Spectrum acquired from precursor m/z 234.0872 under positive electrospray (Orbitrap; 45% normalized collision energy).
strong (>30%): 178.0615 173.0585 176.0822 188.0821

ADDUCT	[M+H-H2O]+
FORMULA	C11H13N3O4
SMILES	COc1ccc2ncc(=O)n(C(CO)CO)c2n1
NAME	beta-lactamase-IN-1
